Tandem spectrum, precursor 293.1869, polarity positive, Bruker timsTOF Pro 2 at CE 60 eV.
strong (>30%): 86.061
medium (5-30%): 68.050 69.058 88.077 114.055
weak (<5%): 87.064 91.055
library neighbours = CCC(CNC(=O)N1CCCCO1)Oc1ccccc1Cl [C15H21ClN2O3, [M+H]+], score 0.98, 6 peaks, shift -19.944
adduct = [M+H]+
candidate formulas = C16H24N2O3 (+3.2 ppm), C16H24F4 (-6.1 ppm), C10H25N6O2P (+6.7 ppm), C11H22F2N6O (-9.2 ppm); 14 CHNOPSFCl formulas within 10 ppm
formula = C16H24N2O3
fragments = 114.055 C5H8NO2+, 88.077 C4H10NO+, 86.061 C4H8NO+
smiles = O=C(NCC(CC)Oc1ccccc1C)N1CCCCO1
